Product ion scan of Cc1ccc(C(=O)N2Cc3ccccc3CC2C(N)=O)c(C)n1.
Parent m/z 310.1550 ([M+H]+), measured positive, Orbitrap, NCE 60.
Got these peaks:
79.0544, 22 [C6H7+]
95.0494, 5
106.0654, 100 [C7H8N+]
108.0811, 6 [C7H10N+]
124.0761, 20
132.0813, 3 [C9H10N+]
134.0606, 46 [C8H8NO+]
136.0762, 12 [C8H10NO+]
